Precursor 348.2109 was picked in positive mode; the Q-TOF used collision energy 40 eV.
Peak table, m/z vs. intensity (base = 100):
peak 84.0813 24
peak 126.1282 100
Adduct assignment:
[M+H]+
Formula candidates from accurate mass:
C19H29N3OS (+1.4 ppm), C24H26FN (-3.8 ppm), C15H29N3O6 (-5.8 ppm), C19H26FN3O2 (+7.8 ppm), C16H25N7O2 (-9.6 ppm); 28 CHNOPSFCl formulas within 10 ppm
Write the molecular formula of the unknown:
C19H29N3OS
Precursor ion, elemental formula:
C19H30N3OS+
Note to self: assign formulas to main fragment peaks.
126.1282 C8H16N+, 84.0813 C5H10N+
Structure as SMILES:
N1(C(C)C)CCC(Nc2cccc(C(=O)N3CCSCC3)c2)CC1
